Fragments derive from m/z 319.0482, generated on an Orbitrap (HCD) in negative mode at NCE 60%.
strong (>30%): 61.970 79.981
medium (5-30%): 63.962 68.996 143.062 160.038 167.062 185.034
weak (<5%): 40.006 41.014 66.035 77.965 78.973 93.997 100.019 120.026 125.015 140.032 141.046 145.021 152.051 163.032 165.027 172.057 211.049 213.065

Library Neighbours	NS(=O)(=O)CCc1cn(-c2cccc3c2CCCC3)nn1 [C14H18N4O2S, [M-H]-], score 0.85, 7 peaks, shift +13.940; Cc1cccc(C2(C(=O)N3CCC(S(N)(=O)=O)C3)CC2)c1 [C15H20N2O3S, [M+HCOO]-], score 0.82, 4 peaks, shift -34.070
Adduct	[M-H]-
Candidate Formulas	C11H11F3N4O2S (0.0 ppm), C14H16ClF2O2P (+3.2 ppm), C7H15Cl2FN6O3 (-3.7 ppm), C7H18FN4O3PS2 (+4.0 ppm), C15H19Cl2FS (-4.3 ppm); 43 CHNOPSFCl formulas within 5 ppm
Formula	C11H11F3N4O2S
Fragments	143.062 C9H7N2-, 79.981 H2NO2S-, 77.965 NO2S-, 68.996 CF3-, 63.962 O2S-, 61.970 NOS-
Smiles	NS(=O)(=O)CCc1cn(-c2ccccc2C(F)(F)F)nn1
